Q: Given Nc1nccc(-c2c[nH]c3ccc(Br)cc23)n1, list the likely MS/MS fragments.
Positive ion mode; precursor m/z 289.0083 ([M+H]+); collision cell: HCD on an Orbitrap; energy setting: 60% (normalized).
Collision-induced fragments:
141.057[2]; 169.076[67]; 183.079[4]; 193.063[5]; 209.082[100]; 210.090[58]; 289.009[2]
